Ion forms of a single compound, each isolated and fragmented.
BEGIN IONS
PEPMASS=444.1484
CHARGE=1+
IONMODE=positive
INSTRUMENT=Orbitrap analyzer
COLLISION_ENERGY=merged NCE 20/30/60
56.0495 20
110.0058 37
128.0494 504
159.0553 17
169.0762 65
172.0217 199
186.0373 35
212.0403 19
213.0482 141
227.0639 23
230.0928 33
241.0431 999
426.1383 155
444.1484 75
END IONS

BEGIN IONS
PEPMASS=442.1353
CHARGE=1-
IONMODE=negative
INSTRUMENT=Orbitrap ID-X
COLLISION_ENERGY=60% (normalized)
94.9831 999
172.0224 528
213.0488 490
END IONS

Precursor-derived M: 443.1411 from 444.1484 as [M+H]+; 443.1426 from 442.1353 as [M-H]-.
Question: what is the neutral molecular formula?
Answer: C24H21N5O2S
Question: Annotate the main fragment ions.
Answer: from the [M+H]+ precursor, 426.1383 C24H20N5OS+; 241.0431 C13H9N2OS+; 230.0928 C12H12N3O2+; 213.0482 C12H9N2S+; 169.0762 C11H9N2+
Question: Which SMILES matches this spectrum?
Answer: Cc1nn(-c2ccccc2)c2sc(C(=O)Nc3c(C)n(C)n(-c4ccccc4)c3=O)cc12
